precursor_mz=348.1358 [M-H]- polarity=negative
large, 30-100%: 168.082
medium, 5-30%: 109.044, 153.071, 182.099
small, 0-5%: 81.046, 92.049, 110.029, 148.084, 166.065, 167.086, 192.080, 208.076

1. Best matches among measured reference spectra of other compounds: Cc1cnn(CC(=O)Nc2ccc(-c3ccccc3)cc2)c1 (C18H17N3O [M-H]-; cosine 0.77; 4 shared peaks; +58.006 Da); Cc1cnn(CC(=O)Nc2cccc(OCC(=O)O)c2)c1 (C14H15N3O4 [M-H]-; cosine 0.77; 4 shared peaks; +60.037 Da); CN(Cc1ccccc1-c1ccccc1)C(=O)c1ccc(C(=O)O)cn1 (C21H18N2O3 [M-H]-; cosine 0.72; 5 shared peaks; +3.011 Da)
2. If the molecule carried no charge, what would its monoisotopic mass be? 349.1426
3. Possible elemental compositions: C20H19N3O3 (+1.2 ppm), C12H23F4N3O2S (-4.7 ppm), C11H26Cl2FN5O2 (-4.8 ppm), C9H21F2N5O7 (+6.2 ppm), C12H20FN5O6 (+9.5 ppm); 64 CHNOPSFCl formulas within 10 ppm
4. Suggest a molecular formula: C20H19N3O3
5. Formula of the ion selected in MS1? C20H18N3O3-
6. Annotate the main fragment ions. 208.076 C14H10NO-; 182.099 C13H12N-; 168.082 C12H10N-; 153.071 C12H9-; 81.046 C4H5N2-
7. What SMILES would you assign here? Cc1noc(C)c1N(C)C(=O)C(=O)Nc1ccc(-c2ccccc2)cc1
8. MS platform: Bruker timsTOF Pro 2
9. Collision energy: 60 eV
10. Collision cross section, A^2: 190.0
